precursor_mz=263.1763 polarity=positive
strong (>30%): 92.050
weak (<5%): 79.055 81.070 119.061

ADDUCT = [M+H]+
NEUTRAL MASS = 262.1681
FORMULA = C15H22N2O2
FRAGMENTS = 92.050 C6H6N+
NAME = N-(2-cyclohexyl-2-hydroxyethyl)-6-methylpyridine-2-carboxamide
SMILES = Cc1cccc(C(=O)NCC(O)C2CCCCC2)n1
INSTRUMENT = Bruker timsTOF Pro 2
COLLISION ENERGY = 60 eV
CCS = 168.5
